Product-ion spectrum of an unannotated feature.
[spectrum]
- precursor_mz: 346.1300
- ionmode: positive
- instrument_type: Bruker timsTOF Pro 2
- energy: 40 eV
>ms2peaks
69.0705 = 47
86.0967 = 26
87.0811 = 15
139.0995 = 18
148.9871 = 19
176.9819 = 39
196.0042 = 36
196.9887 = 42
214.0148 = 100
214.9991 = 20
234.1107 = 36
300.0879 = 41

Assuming [M+H]+, subtracting the adduct gives 346.1300 - 1.0073 = 345.1227 Da for the neutral.
Filtering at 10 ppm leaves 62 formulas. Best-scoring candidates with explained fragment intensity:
C11H16F5N5O2 +0.9 ppm, 55%
C13H22F3NO4S +1.6 ppm, 77%
C11H19N7O4S +2.3 ppm, 67%
Fragment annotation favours C13H22F3NO4S, with a +1.6 ppm error and RDBE of 2.
Explaining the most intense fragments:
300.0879 C11H17F3NO3S+, loss of ethanol (C2H6O)
214.0148 C6H7F3NO2S+, loss of C7H16O2
196.9887 C6H4F3O2S+, loss of C7H19NO2
176.9819 C6H3F2O2S+, loss of C7H20FNO2
69.0705 C5H9+, loss of C8H14F3NO4S
Likely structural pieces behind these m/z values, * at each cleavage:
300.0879 *CC(NC(=O)C1CS(=O)(=O)CC1C(F)(F)F)C(C)C
69.0705 *CC(*)C(C)C
Structure: CCOCC(NC(=O)C1CS(=O)(=O)CC1C(F)(F)F)C(C)C (C13H22F3NO4S).
